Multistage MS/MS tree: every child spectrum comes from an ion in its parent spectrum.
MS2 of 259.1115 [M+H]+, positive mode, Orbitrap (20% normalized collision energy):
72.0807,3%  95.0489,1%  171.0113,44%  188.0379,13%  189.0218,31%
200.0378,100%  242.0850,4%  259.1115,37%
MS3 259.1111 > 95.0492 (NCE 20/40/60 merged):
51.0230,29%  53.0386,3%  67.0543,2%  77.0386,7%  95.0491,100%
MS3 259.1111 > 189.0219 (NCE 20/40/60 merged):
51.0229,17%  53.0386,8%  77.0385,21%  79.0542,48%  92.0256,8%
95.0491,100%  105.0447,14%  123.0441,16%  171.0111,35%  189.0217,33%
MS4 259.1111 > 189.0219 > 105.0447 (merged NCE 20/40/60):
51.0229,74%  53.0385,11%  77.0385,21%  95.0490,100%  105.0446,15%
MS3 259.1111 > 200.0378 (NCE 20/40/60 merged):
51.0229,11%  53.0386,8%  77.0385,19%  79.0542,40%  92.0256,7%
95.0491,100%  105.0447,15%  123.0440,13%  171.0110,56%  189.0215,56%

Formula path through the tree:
C11H19N2O3S+ -(C5H12N2O2S)-> C6H7O+
C11H19N2O3S+ -(C3H9N)-> C8H10NO3S+
Empirical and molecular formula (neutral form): C11H18N2O3S
What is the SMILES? COc1ccccc1S(=O)(=O)NCCC(C)N
